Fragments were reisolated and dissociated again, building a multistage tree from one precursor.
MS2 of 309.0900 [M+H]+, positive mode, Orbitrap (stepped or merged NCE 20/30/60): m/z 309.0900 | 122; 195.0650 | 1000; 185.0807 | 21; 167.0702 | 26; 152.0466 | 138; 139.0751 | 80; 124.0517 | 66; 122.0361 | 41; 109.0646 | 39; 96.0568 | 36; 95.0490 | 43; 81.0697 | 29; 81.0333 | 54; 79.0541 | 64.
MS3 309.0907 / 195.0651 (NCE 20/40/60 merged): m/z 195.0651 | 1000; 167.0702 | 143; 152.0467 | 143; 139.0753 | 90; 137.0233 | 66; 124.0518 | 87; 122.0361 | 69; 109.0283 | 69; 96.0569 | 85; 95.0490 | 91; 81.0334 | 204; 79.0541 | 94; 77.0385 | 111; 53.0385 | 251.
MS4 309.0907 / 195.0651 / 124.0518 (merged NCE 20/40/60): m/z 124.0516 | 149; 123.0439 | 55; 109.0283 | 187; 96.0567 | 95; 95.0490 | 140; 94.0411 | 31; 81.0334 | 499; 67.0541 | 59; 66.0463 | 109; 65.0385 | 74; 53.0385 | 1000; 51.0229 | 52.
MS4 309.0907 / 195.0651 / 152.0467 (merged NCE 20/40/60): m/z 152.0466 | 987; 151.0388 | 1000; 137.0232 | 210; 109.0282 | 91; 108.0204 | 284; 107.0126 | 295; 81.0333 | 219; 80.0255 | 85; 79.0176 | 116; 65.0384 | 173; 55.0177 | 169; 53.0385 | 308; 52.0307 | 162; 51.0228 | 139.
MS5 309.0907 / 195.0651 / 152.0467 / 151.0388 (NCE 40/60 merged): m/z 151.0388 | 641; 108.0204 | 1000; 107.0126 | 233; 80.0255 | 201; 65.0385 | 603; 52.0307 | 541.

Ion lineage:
C14H17N2O4S+, minus C4H6N2S gives C10H11O4+, minus C3H3O2 gives C7H8O2+
C14H17N2O4S+, minus C4H6N2S gives C10H11O4+, minus C2H3O gives C8H8O3+, minus H gives C8H7O3+
Formula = C14H16N2O4S
Smiles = COc1cc(C(=O)Nc2nc(C)cs2)cc(OC)c1OC
